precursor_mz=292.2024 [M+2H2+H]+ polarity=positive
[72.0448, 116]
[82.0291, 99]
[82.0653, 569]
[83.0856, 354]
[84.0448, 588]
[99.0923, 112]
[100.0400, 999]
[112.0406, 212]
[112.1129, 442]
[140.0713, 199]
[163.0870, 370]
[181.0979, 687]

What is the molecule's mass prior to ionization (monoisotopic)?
287.1634
MolecularFormula:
C16H21N3O2
Peak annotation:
181.0979 C9H13N2O2+, 100.0400 C4H6NO2+, 84.0448 C4H6NO+
Which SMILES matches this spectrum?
CN1CCN(C(=O)NC2CC2c2ccccc2)CCC1=O
Instrument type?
Bruker timsTOF Pro 2
CE:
40 eV
Collision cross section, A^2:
170.7
